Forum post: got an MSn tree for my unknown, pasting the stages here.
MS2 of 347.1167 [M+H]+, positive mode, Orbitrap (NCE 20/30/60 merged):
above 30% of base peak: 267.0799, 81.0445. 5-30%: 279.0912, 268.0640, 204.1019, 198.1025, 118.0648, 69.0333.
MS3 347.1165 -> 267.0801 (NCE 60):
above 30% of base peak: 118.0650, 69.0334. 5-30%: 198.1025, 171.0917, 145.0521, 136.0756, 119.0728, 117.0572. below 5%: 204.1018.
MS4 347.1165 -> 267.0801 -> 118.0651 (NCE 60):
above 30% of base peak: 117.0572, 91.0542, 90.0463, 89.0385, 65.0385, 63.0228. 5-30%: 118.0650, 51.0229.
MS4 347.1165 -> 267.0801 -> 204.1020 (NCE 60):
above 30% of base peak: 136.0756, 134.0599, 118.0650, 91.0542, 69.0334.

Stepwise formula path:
C16H19N4O3S+ -(C4H4N2)-> C12H15N2O3S+ -(C4H7NO3S)-> C8H8N+
1. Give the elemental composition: C16H18N4O3S
2. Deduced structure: O=C(C1CC1)N1CCc2ccc(S(=O)(=O)NCc3ccn[nH]3)cc21
